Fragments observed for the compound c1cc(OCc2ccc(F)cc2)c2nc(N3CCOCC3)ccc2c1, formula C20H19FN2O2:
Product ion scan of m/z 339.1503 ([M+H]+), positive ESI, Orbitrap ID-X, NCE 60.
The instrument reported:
109.0444 999 C7H6F+
199.0863 183 C12H11N2O+
229.0968 87 C13H13N2O2+
185.0706 63 C11H9N2O+
173.0704 60 C10H9N2O+
172.0754 54
173.0840 29
83.0288 25
